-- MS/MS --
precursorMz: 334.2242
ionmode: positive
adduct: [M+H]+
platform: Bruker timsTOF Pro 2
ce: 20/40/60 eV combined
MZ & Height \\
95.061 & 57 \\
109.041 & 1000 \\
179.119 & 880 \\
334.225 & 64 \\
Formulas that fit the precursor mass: C17H27N5O2 (+1.3 ppm), C17H35NOS2 (+2.8 ppm), C12H28ClN9 (+3.9 ppm), C15H26F3N5 (+8.7 ppm); 12 CHNOPSFCl formulas within 10 ppm
Which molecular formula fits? C17H27N5O2
Determine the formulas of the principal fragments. 179.119 C10H15N2O+; 109.041 C5H5N2O+; 95.061 C5H7N2+
Total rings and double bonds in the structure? 7
What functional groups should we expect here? amide, alcohol, pyrazole
Which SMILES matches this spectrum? CCC(CC)n1ncc(C(=O)NC(CO)Cc2cnn(C)c2)c1C
